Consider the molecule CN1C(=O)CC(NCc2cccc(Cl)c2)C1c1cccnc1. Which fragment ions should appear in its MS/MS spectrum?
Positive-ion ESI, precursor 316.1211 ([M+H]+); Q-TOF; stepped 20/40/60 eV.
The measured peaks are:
Mass, I, Annotation
80.0495, 0.13, C5H6N+
89.0386, 0.08, C7H5+
92.0496, 0.42, C6H6N+
94.0653, 0.47, C6H8N+
96.0443, 0.06, C5H6NO+
98.9996, 0.04, 
121.0760, 0.04, C7H9N2+
123.0920, 0.49, C7H11N2+
125.0155, 1.00, C7H6Cl+
175.0868, 0.05, C10H11N2O+
194.0372, 0.34, C10H9ClNO+
235.0631, 0.12, C12H12ClN2O+
316.1216, 0.82, C17H19ClN3O+
CCS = 169.3
